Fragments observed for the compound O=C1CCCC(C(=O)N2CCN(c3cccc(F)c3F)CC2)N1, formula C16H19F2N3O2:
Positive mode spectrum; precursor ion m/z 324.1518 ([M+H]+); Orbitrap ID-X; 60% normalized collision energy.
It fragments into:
[44.0493, 0.13] C2H6N+, [55.0176, 0.90] C3H3O+, [55.0540, 0.09] C4H7+, [70.0648, 0.41] C4H8N+, [98.0598, 1.00] C5H8NO+, [156.0619, 0.43] C8H8F2N+, [197.0884, 0.02] C10H11F2N2+, [199.1044, 0.14] C10H13F2N2+
